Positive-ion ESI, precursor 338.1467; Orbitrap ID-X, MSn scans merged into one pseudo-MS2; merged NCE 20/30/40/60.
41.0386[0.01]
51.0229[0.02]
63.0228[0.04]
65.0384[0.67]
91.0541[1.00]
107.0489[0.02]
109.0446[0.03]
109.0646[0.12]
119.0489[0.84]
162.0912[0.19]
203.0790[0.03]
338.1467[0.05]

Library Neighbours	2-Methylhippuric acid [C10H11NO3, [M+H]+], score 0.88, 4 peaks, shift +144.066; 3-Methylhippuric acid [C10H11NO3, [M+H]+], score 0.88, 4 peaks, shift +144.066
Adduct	[M+H]+
Formula	C17H18F3N3O
Precursor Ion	C17H19F3N3O+
Fragments	162.0912 C10H12NO+, 119.0489 C8H7O+, 91.0541 C7H7+
Smiles	Cc1ccccc1C(=O)NCCn1nc(C(F)(F)F)cc1C1CC1
